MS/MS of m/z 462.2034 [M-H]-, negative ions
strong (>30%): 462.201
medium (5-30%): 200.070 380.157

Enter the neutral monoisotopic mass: 463.2107
From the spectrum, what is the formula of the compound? C26H29N3O5
Compound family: Benzopyrans / 1-benzopyrans
Give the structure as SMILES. CC1(C)C=Cc2c(ccc3c2[N+]([O-])=C2C3(O)CC34NC(=O)C5(CCCN5C3=O)CC4C2(C)C)O1
Identified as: (-)-Notoamide U
Instrument: Orbitrap ID-X
CE: NCE 20
